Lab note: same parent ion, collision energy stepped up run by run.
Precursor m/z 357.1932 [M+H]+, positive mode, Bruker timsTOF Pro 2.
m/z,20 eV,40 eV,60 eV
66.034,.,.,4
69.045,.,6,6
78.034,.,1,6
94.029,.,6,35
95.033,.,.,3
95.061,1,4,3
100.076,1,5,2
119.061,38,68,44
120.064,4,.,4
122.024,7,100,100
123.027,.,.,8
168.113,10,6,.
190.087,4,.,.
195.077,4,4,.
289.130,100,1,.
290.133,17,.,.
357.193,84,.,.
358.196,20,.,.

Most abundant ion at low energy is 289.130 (C14H17N4O3+); at high energy it is 122.024 (C6H4NO2+).
Question: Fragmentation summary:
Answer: 289.130 C14H17N4O3+, 122.024 C6H4NO2+, 119.061 C7H7N2+, 94.029 C5H4NO+
Question: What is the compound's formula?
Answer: C19H24N4O3
Question: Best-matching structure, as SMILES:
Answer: COC1CC(c2ncc[nH]2)N(C(=O)c2ccc(OC3CCCC3)nc2)C1
